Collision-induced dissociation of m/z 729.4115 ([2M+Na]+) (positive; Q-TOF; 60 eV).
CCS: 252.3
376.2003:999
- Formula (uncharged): C21H27N3O2
